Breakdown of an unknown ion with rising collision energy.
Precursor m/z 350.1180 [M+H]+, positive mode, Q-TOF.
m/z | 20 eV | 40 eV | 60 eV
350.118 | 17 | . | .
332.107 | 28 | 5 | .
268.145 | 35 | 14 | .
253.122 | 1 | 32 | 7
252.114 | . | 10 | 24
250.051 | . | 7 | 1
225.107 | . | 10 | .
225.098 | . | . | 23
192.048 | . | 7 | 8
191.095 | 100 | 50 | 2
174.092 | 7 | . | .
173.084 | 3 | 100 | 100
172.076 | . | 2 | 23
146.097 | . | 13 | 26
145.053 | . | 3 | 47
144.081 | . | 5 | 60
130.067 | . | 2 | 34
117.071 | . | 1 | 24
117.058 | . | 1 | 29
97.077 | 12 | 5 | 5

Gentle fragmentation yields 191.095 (C11H13NO2+) as the main ion, while stronger fragmentation makes 173.084 (C11H11NO+) the main ion.
Peak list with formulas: 332.107 C16H18N3O3S+, 191.095 C11H13NO2+, 173.084 C11H11NO+, 172.076 C11H10NO+, 146.097 C10H12N+, 145.053 C9H7NO+, 144.081 C10H10N+, 117.071 C9H9+. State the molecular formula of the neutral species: C16H19N3O4S. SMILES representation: C(=O)(O)c1cc2c(cc1NS(=O)(=O)c1c(C)cnn1C)CCCC2. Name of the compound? 3-(1,4-dimethyl-1H-pyrazole-5-sulfonamido)-5,6,7,8-tetrahydronaphthalene-2-carboxylic acid.
